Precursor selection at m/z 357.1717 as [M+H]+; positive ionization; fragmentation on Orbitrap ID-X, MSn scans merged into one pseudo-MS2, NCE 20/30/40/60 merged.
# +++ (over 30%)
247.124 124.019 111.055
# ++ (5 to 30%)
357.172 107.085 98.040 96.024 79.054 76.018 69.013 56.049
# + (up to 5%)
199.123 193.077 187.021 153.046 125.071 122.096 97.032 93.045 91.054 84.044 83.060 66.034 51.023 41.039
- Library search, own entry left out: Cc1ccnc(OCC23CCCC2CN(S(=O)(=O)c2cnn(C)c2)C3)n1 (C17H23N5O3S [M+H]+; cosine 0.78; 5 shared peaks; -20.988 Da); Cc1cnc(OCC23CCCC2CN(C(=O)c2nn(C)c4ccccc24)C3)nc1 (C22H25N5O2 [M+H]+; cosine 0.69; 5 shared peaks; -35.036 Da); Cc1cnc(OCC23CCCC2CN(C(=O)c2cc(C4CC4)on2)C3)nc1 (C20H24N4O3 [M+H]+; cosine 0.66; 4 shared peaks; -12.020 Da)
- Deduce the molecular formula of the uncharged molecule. C19H21FN4O2
- Any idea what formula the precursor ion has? C19H22FN4O2+
- Assigned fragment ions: 247.124 C14H16FN2O+, 124.019 C6H3FNO+, 111.055 C5H7N2O+, 107.085 C8H11+, 98.040 C5H5FN+, 96.024 C5H3FN+, 79.054 C6H7+, 76.018 C5H2N+
- Which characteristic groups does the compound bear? amide; pyridine; pyrrolidine; pyrimidine; aryl fluoride
- Canonical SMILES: Cc1cnc(OCC23CCCC2CN(C(=O)c2ccncc2F)C3)nc1
